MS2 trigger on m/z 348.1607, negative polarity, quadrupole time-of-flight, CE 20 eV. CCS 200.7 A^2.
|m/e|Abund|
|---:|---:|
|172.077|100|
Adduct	[M-H]-
Formula	C22H23NO3
Groups	carboxylic acid; amide; benzene ring
Smiles	CCC(CNC(=O)C1C2Cc3ccccc3C21)(C(=O)O)c1ccccc1
